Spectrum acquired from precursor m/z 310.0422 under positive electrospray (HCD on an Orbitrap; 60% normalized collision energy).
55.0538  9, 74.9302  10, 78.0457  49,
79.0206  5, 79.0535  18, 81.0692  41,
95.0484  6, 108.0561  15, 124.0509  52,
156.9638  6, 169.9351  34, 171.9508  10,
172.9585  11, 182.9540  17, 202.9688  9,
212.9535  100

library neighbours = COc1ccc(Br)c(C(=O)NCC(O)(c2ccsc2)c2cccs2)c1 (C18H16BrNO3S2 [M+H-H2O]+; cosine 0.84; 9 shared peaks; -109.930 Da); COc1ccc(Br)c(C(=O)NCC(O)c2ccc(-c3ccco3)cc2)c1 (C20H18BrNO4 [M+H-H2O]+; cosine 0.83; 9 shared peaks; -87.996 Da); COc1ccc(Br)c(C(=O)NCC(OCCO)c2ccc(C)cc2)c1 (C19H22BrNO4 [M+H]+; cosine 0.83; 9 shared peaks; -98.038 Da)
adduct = [M+H-H2O]+
formula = C14H18BrNO3
smiles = COc1ccc(Br)c(C(=O)NCC2(O)CCCC2)c1
